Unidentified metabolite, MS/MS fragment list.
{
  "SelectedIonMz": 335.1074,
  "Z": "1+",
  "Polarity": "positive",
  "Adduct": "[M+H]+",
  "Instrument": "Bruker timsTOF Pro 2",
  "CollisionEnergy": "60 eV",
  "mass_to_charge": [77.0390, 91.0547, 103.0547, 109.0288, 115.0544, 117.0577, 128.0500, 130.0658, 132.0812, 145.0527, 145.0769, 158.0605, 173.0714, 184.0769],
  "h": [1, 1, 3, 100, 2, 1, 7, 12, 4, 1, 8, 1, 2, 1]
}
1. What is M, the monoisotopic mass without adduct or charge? 334.0987
2. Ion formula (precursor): C16H19N2O4S+
3. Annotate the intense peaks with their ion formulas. 145.0769 C9H9N2+, 132.0812 C9H10N+, 130.0658 C9H8N+, 128.0500 C9H6N+, 109.0288 C6H5O2+
4. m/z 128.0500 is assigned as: C9H6N+
5. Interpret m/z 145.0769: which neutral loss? C7H10O4S
6. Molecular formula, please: C16H18N2O4S
7. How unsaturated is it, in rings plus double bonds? 9
8. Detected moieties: amide, sulfonamide, benzene ring, furan
9. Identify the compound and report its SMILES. Cc1occc1C(=O)Nc1cccc2c1CCN(S(C)(=O)=O)C2
